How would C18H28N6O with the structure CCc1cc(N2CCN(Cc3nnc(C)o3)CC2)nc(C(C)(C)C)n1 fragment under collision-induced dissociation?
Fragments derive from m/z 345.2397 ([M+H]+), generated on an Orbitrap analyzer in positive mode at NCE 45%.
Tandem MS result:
56.0495 2 (C3H6N+)
82.0650 16 (C5H8N+)
97.0760 3 (C5H9N2+)
111.0918 3
166.0975 12 (C8H12N3O+)
180.1496 33 (C10H18N3+)
192.1497 5 (C11H18N3+)
206.1652 87 (C12H20N3+)
208.1083 3
218.1654 4 (C13H20N3+)
232.1811 23 (C14H22N3+)
261.2075 100 (C15H25N4+)
345.2394 36 (C18H29N6O+)
